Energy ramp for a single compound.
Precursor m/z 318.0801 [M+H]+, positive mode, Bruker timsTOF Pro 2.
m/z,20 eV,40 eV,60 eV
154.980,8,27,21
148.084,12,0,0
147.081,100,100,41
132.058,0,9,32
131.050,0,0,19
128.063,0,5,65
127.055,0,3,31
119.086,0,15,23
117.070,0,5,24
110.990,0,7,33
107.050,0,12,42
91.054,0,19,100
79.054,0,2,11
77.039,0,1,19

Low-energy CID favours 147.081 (C10H11O+), whereas high-energy CID favours 91.054 (C7H7+).
1. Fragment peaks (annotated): 154.980 C6H3O3S+, 147.081 C10H11O+, 132.058 C9H8O+, 131.050 C9H7O+, 128.063 C10H8+, 127.055 C10H7+, 119.086 C9H11+, 117.070 C9H9+
2. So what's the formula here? C16H15NO4S
3. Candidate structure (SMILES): C1Cc2cc(CCNC(=O)c3ccc(C(=O)O)s3)ccc2O1
